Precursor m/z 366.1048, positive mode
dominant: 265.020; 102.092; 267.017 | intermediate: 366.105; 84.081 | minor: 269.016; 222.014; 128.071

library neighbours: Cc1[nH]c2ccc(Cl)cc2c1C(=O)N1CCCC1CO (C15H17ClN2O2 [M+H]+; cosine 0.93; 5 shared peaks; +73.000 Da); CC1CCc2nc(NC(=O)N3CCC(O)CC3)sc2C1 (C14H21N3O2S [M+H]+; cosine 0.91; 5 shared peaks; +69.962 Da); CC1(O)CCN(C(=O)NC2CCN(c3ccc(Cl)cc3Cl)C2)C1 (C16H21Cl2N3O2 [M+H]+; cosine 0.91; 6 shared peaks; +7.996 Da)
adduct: [M+H]+
candidate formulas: C17H20ClN3O2S (+2.9 ppm), C9H16ClF4N7O2 (-4.1 ppm), C13H18F2N3O5P (+6.3 ppm), C11H25Cl2N3O4S (+8.9 ppm), C17H17ClFN3O3 (+9.0 ppm); 117 CHNOPSFCl formulas within 10 ppm
formula: C17H20ClN3O2S
groups: alcohol, urea, benzene ring, pyrrolidine, thiazole, aryl chloride
smiles: CC1(O)CCN(C(=O)NCCc2csc(-c3ccc(Cl)cc3)n2)C1
instrument: Bruker timsTOF Pro 2
collision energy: 20 eV
ccs: 187.4
